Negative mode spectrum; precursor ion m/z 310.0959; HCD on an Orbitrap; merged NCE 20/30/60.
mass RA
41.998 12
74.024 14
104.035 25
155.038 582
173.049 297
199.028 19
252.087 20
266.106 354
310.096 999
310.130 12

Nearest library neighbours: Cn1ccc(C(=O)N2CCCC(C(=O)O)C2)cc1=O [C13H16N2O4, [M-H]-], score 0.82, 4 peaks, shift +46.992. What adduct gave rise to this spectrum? [M-H]-. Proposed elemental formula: C14H18ClN3O3. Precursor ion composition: C14H17ClN3O3-. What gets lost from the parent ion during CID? CO2 (carbon dioxide) to 266.106. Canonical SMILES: CC(C)c1ncc(Cl)c(C(=O)N2CCC(C)(C(=O)O)C2)n1. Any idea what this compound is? 1-[5-chloro-2-(propan-2-yl)pyrimidine-4-carbonyl]-3-methylpyrrolidine-3-carboxylic acid.
